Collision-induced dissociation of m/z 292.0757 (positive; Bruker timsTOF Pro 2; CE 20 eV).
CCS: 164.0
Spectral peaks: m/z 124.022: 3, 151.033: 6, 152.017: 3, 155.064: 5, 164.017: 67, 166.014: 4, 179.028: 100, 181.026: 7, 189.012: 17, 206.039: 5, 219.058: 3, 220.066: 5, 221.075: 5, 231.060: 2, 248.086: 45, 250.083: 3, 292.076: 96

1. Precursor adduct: [M+H]+
2. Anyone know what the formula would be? C13H13N3O3S
3. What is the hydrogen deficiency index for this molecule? 9
4. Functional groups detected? furan, thiazole
5. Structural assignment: CCCc1nn(Cc2csc(-c3ccoc3)n2)c(=O)o1
6. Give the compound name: 3-{[2-(furan-3-yl)-1,3-thiazol-4-yl]methyl}-5-propyl-2,3-dihydro-1,3,4-oxadiazol-2-one
